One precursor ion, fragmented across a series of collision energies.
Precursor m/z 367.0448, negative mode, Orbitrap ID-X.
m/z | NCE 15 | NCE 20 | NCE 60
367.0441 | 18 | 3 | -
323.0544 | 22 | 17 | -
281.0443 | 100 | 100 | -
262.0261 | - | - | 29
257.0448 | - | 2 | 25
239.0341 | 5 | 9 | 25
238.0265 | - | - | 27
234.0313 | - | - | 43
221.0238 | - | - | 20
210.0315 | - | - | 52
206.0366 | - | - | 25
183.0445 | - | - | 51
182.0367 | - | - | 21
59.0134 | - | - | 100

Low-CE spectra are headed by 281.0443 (C16H9O5-); high-CE spectra are headed by 59.0134 (C2H3O2-).
{"adduct": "[M-H]-", "fragments": "323.0544 C18H11O6-, 281.0443 C16H9O5-, 262.0261 C16H6O4-, 257.0448 C14H9O5-, 239.0341 C14H7O4-, 238.0265 C14H6O4-, 234.0313 C15H6O3-, 221.0238 C14H5O3-", "formula": "C19H12O8", "smiles": "c12cc(C(=O)O)cc(OC(C)=O)c1C(=O)c1c(OC(C)=O)cccc1C2=O", "name": "Diacerein"}
